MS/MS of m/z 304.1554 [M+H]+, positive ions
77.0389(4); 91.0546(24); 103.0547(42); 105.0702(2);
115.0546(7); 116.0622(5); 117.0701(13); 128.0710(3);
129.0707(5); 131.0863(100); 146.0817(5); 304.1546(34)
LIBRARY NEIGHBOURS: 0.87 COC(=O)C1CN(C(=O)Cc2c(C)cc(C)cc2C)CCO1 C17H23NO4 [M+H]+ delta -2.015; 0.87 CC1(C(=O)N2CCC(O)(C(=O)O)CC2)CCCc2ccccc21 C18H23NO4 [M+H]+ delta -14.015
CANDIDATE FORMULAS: C14H22FNO5 (-0.3 ppm), C10H18F5N5 (-0.4 ppm), C10H21N7O2S (+1.3 ppm), C8H23FN5O4P (+3.1 ppm), C17H21NO4 (+3.5 ppm); 23 CHNOPSFCl formulas within 10 ppm
FORMULA: C17H21NO4
GROUPS: carboxylic acid; amide; alcohol; benzene ring; piperidine
SMILES: O=C(O)C1(O)CCN(C(=O)C2(c3ccccc3)CCC2)CC1
INSTRUMENT: Bruker timsTOF Pro 2
COLLISION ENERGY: stepped 20/40/60 eV
